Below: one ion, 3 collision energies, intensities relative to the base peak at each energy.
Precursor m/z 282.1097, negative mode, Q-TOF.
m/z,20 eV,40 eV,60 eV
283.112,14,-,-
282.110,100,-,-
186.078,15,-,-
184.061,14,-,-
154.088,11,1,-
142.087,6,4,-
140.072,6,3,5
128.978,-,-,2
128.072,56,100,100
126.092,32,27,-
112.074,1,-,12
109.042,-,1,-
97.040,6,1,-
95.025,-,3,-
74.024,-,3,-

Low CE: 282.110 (C12H16N3O5-) most intense. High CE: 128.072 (C6H10NO2-) most intense.
Question: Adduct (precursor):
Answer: [M-H]-
Question: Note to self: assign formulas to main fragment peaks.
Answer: 186.078 C8H12NO4-, 184.061 C8H10NO4-, 154.088 C8H12NO2-, 128.072 C6H10NO2-, 126.092 C7H12NO-
Question: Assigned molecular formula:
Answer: C12H17N3O5
Question: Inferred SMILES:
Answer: C(OCC(=O)N1CCCC(C(=O)O)C1)c1nc(C)no1
